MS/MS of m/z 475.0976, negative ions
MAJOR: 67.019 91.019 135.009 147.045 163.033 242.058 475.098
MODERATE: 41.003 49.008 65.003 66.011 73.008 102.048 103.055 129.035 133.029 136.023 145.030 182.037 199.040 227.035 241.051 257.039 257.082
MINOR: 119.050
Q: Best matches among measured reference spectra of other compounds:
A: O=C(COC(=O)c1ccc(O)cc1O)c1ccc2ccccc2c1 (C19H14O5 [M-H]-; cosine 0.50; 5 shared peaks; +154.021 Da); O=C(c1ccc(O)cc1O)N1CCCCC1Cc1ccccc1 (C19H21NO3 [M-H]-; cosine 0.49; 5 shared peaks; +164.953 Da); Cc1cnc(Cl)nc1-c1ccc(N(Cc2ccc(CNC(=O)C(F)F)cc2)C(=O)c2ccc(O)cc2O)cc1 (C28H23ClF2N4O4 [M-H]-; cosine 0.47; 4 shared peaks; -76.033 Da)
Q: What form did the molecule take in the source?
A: [M-H]-
Q: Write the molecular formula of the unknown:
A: C25H20N2O6S
Q: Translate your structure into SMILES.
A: COc1ccc(OC)c(C2C(C(=O)c3ccco3)=C(O)C(=O)N2c2nc3ccc(C)cc3s2)c1
Q: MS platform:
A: Orbitrap ID-X, MSn scans merged into one pseudo-MS2
Q: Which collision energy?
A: merged NCE 20/40/45/60
